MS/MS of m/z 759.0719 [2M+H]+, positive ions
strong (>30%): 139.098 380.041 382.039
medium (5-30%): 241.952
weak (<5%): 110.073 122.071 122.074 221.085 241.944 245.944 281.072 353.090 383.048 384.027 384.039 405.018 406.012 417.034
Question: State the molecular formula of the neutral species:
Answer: C15H14ClN5OS2
Question: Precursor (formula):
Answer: C30H29Cl2N10O2S4+
Question: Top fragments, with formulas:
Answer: 139.098 C6H11N4+
Question: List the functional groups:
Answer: amide; thiophene; thiazole; aryl chloride
Question: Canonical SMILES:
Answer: O=C(Cc1csc(-c2ccc(Cl)s2)n1)NCc1nncn1C1CC1
Question: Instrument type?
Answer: Bruker timsTOF Pro 2
Question: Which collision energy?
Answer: 20/40/60 eV combined
Question: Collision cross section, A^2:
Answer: 250.9
